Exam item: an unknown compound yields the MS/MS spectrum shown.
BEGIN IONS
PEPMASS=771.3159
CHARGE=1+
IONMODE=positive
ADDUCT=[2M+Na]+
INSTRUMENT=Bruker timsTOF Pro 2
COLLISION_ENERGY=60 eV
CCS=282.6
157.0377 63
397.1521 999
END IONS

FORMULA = C23H22N2O3
GROUPS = amide, methoxy, benzene ring, pyridine
SMILES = COc1cc2c(cc1OC)C(c1ccccc1)N(C(=O)c1ccccn1)CC2
